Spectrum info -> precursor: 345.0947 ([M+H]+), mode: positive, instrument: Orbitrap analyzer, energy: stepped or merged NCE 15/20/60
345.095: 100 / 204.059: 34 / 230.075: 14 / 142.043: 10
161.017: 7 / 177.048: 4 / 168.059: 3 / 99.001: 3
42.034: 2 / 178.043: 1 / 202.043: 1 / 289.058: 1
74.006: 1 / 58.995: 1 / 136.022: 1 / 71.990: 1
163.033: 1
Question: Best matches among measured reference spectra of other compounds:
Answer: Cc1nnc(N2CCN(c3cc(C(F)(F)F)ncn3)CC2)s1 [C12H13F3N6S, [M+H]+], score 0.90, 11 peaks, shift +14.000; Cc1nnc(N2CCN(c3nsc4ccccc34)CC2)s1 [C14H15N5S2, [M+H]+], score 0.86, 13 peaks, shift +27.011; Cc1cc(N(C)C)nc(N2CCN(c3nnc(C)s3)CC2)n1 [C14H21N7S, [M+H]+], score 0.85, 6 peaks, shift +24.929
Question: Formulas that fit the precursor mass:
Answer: C15H16N6S2 (-1.1 ppm), C14H17F5O2S (+1.4 ppm), C14H12N6O5 (+1.5 ppm), C13H16F4O6 (-2.6 ppm); 50 CHNOPSFCl formulas within 5 ppm
Question: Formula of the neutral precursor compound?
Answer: C15H16N6S2
Question: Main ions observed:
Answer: 230.075 C12H12N3S+, 204.059 C10H10N3S+, 168.059 C7H10N3S+, 161.017 C8H5N2S+, 142.043 C5H8N3S+
Question: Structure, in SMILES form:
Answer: C1CN(c2ccc(-c3cccs3)nn2)CCN1c1nnc(C)s1
